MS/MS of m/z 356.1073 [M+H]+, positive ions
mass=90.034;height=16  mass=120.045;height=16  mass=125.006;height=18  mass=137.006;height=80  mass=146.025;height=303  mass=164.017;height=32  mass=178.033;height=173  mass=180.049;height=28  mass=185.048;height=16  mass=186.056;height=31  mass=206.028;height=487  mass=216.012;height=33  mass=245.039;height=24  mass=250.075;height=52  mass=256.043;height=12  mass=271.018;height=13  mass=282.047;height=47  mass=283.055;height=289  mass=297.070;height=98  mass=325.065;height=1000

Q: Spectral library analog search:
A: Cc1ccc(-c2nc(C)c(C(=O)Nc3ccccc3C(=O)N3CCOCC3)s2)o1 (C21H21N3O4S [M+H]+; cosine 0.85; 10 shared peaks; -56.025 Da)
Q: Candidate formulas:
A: C18H17N3O3S (+2.7 ppm), C23H17NOS (-8.6 ppm), C9H16F2N7O4P (+8.7 ppm), C17H16F3NO4 (-8.8 ppm), C15H19ClFN5S (-9.4 ppm); 94 CHNOPSFCl formulas within 10 ppm
Q: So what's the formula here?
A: C18H17N3O3S
Q: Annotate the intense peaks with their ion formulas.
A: 325.065 C17H13N2O3S+; 206.028 C10H8NO2S+; 146.025 C8H4NO2+
Q: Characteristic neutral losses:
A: CH5N (methylamine) to 325.065
Q: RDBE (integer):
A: 12
Q: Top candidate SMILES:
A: CNC(=O)c1ccccc1NC(=O)c1sc(-c2ccc(C)o2)nc1C
Q: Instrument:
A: Bruker timsTOF Pro 2
Q: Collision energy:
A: 40 eV
Q: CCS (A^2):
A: 186.9
